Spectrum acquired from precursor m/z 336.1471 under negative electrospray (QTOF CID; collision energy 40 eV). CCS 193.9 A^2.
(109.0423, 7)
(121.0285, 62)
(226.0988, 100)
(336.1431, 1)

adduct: [M-H]-
neutral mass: 337.1539
formula: C18H19N5O2
fragments: 226.0988 C13H12N3O-, 109.0423 C5H5N2O-
rdbe: 12
smiles: Cc1ccccc1CCc1cc(NC(=O)c2ccc(=O)n(C)n2)[nH]n1
